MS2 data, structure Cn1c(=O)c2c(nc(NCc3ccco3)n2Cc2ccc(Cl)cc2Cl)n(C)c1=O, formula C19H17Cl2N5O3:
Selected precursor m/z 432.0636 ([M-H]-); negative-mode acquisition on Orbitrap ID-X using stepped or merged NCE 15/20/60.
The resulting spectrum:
tall (>30%): m/z 193.0605 244.0841 432.0632
medium (5-30%): m/z 272.0777
